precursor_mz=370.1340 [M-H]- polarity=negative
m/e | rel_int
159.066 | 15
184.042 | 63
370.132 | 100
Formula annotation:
C18H21N5O2S
Peak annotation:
184.042 C6H8N4OS-
Structure, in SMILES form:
n1nc(-n2cccc2)ccc1NCCNS(=O)(=O)c1cc(C)ccc1C
Instrument:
Orbitrap ID-X
Energy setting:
20% (normalized)
